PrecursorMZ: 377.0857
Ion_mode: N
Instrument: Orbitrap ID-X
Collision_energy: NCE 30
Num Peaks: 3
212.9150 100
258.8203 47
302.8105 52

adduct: [M+Cl]-
neutral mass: 342.1162
candidate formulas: C12H22O11 (+0.3 ppm), C25H14N2 (+1.8 ppm), C13H26O6S2 (-2.3 ppm); 36 CHNOPSFCl formulas within 5 ppm
formula: C12H22O11
precursor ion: C12H22ClO11-
